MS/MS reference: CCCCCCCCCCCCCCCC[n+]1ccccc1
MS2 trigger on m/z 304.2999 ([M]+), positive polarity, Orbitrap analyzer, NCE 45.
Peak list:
HIGH [> 30 %]	80.0491 [C5H6N+]
MID [5–30 %]	57.0696 [C4H9+]; 304.2999 [C21H38N+]; 43.0541 [C3H7+]; 71.0852 [C5H11+]
LOW [≤ 5 %]	41.0384 [C3H5+]
